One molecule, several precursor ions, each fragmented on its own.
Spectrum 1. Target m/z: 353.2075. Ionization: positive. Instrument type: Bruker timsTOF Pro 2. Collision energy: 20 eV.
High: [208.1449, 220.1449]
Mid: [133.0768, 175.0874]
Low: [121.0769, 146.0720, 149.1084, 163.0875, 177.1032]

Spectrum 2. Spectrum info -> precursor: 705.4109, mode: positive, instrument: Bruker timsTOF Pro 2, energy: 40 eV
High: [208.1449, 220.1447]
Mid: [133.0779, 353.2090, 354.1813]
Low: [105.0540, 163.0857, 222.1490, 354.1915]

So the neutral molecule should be 352.2002 from 353.2075 as [M+H]+, 352.2018 from 705.4109 as [2M+H]+.
Assigned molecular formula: C19H24N6O. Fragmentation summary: from the [2M+H]+ precursor, 353.2090 C19H25N6O+; 220.1447 C12H18N3O+; 208.1449 C11H18N3O+; 133.0779 C8H9N2+. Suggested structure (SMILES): CCN1C(=O)CCC(CNc2nc(C)ccc2C#N)C1c1cnn(C)c1.
